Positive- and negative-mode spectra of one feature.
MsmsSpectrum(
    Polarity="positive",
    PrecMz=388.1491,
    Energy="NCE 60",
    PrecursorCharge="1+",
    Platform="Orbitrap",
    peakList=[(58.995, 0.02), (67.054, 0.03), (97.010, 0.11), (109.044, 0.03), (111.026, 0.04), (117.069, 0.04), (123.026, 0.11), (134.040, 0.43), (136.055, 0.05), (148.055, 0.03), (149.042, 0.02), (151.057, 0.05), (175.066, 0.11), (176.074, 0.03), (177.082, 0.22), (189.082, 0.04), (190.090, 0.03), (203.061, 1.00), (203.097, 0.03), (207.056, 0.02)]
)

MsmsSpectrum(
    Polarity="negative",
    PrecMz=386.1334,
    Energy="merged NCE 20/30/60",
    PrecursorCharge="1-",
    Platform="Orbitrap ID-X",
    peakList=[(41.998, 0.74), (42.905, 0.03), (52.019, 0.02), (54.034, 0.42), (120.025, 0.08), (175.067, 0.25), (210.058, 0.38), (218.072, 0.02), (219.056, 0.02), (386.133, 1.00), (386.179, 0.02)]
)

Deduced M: 387.1418 from 388.1491 as [M+H]+; 387.1407 from 386.1334 as [M-H]-.
1. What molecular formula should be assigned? C20H22FN3O2S
2. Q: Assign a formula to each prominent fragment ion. from the [M+H]+ precursor, 203.061 C11H8FN2O+, 177.082 C10H10FN2+, 175.066 C10H8FN2+, 123.026 C7H7S+, 97.010 C5H5S+
3. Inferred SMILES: c1(-c2cc(C(=O)NCCC(CCO)c3cccs3)n(C)n2)ccc(F)cc1
